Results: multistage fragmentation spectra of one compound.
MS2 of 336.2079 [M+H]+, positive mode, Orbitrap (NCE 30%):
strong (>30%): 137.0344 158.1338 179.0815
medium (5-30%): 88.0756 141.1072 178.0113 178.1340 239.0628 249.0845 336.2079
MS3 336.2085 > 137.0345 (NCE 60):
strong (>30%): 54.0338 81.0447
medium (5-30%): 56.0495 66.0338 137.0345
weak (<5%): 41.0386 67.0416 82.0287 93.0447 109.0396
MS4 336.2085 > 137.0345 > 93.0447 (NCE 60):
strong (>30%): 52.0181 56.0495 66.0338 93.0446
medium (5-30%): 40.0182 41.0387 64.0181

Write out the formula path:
C18H27FN3O2+ -(C12H22FN)-> C6H5N2O2+ -(CO2)-> C5H5N2+
Write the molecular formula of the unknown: C18H26FN3O2
Translate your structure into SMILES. FCCC1CC2CCC(C1)N2C(=O)Nc1ccncc1OC(C)C
